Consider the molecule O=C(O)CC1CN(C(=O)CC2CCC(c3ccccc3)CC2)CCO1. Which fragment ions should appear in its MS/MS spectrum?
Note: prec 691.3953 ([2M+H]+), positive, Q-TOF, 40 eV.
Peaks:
strong (>30%): 146.0816 [C6H12NO3+] 346.2023 [C20H28NO4+]
medium (5-30%): 128.0703 [C6H10NO2+] 183.1168 [C14H15+]
weak (<5%): 155.0849 [C12H11+]
CCS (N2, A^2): 278.8
